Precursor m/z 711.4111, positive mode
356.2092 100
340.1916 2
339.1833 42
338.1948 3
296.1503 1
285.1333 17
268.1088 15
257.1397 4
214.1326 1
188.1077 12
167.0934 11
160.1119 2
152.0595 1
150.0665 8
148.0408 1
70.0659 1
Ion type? [2M+H]+
Elemental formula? C19H25N5O2
Can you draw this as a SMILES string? C=CCN(C)Cc1ccc(C(=O)Nc2c(C(C)C)n[nH]c2C(N)=O)cc1
MS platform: Bruker timsTOF Pro 2
Collision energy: stepped 20/40/60 eV
CCS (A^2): 267.1
